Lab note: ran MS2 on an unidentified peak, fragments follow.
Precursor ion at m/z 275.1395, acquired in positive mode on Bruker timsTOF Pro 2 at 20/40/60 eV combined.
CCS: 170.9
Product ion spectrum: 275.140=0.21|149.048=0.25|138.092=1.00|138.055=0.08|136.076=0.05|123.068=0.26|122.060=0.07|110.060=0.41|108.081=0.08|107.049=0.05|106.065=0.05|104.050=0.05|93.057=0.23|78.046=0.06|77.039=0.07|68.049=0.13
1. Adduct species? [M+H]+
2. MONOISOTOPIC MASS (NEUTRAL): 274.1317
3. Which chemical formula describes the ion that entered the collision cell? C15H19N2O3+
4. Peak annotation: 138.092 C8H12NO+, 123.068 C7H9NO+, 110.060 C6H8NO+
5. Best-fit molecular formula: C15H18N2O3
6. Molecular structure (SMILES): COc1ccc(C)cc1NC(=O)Cc1c(C)noc1C
